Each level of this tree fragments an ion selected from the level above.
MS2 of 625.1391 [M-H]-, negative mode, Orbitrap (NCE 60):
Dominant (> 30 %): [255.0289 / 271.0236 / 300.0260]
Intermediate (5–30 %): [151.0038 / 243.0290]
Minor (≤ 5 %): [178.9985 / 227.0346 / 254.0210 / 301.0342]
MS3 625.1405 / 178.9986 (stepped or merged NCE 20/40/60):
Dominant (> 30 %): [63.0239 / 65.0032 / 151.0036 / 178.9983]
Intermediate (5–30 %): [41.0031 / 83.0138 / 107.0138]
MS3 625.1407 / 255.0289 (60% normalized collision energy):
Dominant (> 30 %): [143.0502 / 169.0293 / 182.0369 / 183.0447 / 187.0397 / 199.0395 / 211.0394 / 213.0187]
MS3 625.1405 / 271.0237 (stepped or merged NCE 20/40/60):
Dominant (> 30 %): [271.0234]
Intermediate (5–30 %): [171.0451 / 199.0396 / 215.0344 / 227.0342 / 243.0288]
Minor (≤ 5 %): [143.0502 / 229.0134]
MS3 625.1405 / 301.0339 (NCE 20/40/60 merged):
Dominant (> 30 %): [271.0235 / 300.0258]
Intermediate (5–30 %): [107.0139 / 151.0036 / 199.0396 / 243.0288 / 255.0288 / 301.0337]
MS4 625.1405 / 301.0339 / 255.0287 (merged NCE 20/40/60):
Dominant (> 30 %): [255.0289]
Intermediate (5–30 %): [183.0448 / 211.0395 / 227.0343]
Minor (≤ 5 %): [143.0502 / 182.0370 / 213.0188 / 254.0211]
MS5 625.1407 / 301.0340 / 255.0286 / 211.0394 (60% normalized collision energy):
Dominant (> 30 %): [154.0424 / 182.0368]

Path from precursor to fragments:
C27H29O17-, minus C13H22O12 gives C14H7O5-
C27H29O17-, minus C13H22O11 gives C14H7O6-
C27H29O17-, minus C12H20O10 gives C15H9O7-, minus CH2O2 gives C14H7O5-, minus CO2 gives C13H7O3-
{"formula": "C27H30O17", "class": "Flavonoid glycosides", "smiles": "O=c1c(OC2OC(CO)C(OC3OC(CO)C(O)C(O)C3O)C(O)C2O)c(-c2ccc(O)c(O)c2)oc2cc(O)cc(O)c12", "reported_from": "Prunus persica, Prunus dulcis, Prunus avium"}
